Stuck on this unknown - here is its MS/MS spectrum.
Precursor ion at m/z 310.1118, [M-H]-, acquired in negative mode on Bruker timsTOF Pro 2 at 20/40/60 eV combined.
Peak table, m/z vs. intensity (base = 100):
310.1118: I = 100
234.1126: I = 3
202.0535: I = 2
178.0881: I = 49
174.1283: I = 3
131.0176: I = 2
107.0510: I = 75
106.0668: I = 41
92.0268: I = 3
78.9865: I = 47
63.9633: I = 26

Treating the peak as [M-H]- leaves a neutral of 310.1118 + 1.0073 = 311.1191 Da.
35 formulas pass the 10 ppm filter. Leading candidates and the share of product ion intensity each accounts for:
C15H21NO4S -0.2 ppm, 100%
C9H22N5O3PS +3.1 ppm, 100%
C8H18FN7O3S +4.8 ppm, 100%
C13H20F3NO2S +7.7 ppm, 100%
Result: C15H21NO4S (-0.2 ppm, RDBE 6). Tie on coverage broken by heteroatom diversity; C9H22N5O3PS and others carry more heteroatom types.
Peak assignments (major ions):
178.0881 C10H12NO2-, loss of C5H8O2S
174.1283 C12H16N-, loss of C3H4O4S
107.0510 C7H7O-, loss of C8H13NO3S
106.0668 C7H8N-, loss of C8H12O4S
78.9865 CH3O2S-, loss of C14H17NO2
63.9633 O2S-, loss of C15H20NO2
Portions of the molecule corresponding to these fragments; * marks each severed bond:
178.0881 *NC(=O)C(C)Oc1cccc(C)c1
107.0510 *Oc1cccc(C)c1
Everything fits N-(3-methyl-1,1-dioxo-1lambda6-thiolan-3-yl)-2-(3-methylphenoxy)propanamide, C15H21NO4S, SMILES O=C(NC1(C)CCS(=O)(=O)C1)C(C)Oc1cccc(C)c1.
